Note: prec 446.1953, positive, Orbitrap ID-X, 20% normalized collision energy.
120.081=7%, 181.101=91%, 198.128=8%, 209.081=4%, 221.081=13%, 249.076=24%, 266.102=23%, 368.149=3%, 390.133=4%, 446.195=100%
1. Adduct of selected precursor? [M+H]+
2. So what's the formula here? C27H27NO5
3. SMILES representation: CC1(C)CC(=O)c2c(O)cc(OCC(=O)NCC(c3ccccc3)c3ccccc3)cc2O1
4. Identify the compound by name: N-(2,2-diphenylethyl)-2-[(5-hydroxy-2,2-dimethyl-4-oxo-3,4-dihydro-2H-chromen-7-yl)oxy]acetamide
